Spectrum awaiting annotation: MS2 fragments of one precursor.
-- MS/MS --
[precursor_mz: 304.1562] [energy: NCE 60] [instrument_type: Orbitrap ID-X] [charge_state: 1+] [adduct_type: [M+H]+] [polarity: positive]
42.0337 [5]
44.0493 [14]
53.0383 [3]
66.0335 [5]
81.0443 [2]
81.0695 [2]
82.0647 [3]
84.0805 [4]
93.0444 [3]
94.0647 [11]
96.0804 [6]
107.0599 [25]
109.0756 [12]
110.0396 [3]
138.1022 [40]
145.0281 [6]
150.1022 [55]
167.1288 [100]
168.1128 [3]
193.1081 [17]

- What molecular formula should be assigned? C15H18FN5O
- Which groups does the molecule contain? aniline nitrogen; urea; benzene ring; pyrimidine; aryl fluoride
- Identify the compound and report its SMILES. Cc1cc(N(C)C)nc(CNC(=O)Nc2ccccc2F)n1
